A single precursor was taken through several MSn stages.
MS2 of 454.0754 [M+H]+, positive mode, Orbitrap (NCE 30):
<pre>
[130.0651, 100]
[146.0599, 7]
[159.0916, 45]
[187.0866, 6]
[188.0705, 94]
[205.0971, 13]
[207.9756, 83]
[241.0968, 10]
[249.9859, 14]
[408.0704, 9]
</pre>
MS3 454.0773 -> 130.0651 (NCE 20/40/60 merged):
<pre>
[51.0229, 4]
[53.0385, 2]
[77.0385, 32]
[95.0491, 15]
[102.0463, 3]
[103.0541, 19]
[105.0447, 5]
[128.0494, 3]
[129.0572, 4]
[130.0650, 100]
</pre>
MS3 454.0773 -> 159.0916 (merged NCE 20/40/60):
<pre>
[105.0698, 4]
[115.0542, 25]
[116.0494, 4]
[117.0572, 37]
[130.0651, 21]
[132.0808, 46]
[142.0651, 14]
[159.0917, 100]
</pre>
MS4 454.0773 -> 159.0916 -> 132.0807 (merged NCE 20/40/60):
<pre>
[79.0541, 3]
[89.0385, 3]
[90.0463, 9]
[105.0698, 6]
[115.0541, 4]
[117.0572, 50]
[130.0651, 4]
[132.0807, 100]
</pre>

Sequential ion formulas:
C22H21BrN3O3+ -(C13H13BrN2O3)-> C9H8N+
C22H21BrN3O3+ -(C12H10BrNO3)-> C10H11N2+ -(CHN)-> C9H10N+
FORMULA: C22H20BrN3O3
CLASS: Organic acids and derivatives / Carboxylic acids and derivatives
SMILES: O=C(CCn1ccc2c(Br)cccc21)NC(Cc1c[nH]c2ccccc12)C(=O)O
